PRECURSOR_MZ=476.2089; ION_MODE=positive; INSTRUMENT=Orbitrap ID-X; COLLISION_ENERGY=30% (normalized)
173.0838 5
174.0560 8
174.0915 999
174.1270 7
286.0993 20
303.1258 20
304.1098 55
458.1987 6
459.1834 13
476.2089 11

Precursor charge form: [M+H]+. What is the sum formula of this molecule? C26H26FN5O3. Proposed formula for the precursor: C26H27FN5O3+. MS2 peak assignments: 174.0915 C11H12NO+. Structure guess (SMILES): COc1ccc2[nH]cc(CCNC(=O)c3cc4n(n3)CCCN(Cc3ccc(F)cc3)C4=O)c2c1.
